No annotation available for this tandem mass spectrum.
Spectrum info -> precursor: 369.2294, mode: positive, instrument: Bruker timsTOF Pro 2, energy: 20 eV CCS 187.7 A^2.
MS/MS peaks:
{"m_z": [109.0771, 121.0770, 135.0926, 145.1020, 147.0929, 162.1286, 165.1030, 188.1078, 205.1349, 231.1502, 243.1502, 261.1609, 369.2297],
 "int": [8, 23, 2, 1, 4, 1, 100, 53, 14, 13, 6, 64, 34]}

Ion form [M+H]+; neutral M computed as 369.2294 - 1.0073 = 368.2221.
Mass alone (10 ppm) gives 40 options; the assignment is C21H28N4O2, error +2.4 ppm, RDBE 10.
Interpreting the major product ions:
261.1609 C15H21N2O2+, loss of C6H8N2
243.1502 C15H19N2O+, loss of C6H10N2O
231.1502 C14H19N2O+, loss of C7H10N2O
205.1349 C12H17N2O+, loss of C9H12N2O
188.1078 C12H14NO+, loss of C9H15N3O
165.1030 C9H13N2O+, loss of C12H16N2O
147.0929 C9H11N2+, loss of C12H18N2O2
121.0770 C7H9N2+, loss of C14H20N2O2
109.0771 C6H9N2+, loss of C15H20N2O2
Structure: c12ccccc1CCCN(C(=O)NC1CCOC(c3ccnn3C)C1)CC2 (C21H28N4O2).
